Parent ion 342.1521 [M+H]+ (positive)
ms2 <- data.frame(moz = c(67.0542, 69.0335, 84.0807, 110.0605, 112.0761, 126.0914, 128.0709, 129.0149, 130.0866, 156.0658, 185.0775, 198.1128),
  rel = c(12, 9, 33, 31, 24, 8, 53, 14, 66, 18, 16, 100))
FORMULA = C17H21F2NO4
FRAGMENTS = 198.1128 C10H16NO3+, 185.0775 C10H11F2O+, 156.0658 C7H10NO3+, 130.0866 C6H12NO2+, 128.0709 C6H10NO2+, 112.0761 C6H10NO+, 110.0605 C6H8NO+, 84.0807 C5H10N+
RDBE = 7
SMILES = Fc1ccc(OC(C(=O)N2CCC(C(=O)O)CC2)C(C)C)c(F)c1
INSTRUMENT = Bruker timsTOF Pro 2
COLLISION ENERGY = 40 eV
CCS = 175.4
